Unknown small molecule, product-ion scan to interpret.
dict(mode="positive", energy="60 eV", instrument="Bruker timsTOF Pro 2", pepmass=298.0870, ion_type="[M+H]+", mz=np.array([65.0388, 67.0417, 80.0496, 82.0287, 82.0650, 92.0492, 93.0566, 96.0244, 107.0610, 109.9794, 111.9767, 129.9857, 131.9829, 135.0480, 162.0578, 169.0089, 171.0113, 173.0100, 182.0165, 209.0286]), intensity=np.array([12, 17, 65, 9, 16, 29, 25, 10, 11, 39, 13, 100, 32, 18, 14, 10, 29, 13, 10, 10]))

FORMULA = C12H13ClFN5O
GROUPS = methoxy; aniline nitrogen; pyridine; pyrrolidine; aryl fluoride; aryl chloride
NAME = 5-chloro-3-fluoro-2-[(3S,4S)-3-methoxy-4-(1H-1,2,3-triazol-4-yl)pyrrolidin-1-yl]pyridine
SMILES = COC1CN(c2ncc(Cl)cc2F)CC1c1c[nH]nn1
